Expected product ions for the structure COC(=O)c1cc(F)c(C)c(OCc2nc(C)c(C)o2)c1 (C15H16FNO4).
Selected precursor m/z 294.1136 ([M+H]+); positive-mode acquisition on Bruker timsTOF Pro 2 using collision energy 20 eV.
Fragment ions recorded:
294.114 60 C15H17FNO4+
262.088 141 C14H13FNO3+
153.035 106 C8H6FO2+
111.068 238 C6H9NO+
110.060 999 C6H8NO+
Ion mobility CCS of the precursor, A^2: 168.1
